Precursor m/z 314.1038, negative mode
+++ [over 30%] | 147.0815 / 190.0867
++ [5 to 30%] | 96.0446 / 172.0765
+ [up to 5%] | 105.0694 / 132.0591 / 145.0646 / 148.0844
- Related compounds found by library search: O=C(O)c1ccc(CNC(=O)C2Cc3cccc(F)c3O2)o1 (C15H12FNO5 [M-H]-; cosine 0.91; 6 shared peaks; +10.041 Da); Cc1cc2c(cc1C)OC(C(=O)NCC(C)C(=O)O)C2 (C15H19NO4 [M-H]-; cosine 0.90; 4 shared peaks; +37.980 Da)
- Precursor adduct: [M-H]-
- Elemental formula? C17H17NO5
- Which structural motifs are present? carboxylic acid, amide, benzene ring, furan
- Best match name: 5-{[(5,6-dimethyl-2,3-dihydro-1-benzofuran-2-yl)formamido]methyl}furan-2-carboxylic acid
- What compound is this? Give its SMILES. Cc1cc2c(cc1C)OC(C(=O)NCc1ccc(C(=O)O)o1)C2
- MS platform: Bruker timsTOF Pro 2
- CE: 40 eV
- Collision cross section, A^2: 184.3
